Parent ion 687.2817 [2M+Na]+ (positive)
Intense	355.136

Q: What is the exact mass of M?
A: 332.1460
Q: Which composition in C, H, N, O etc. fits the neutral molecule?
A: C14H19F3N4O2
Q: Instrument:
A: Bruker timsTOF Pro 2
Q: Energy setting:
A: 40 eV
Q: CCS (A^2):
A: 260.6
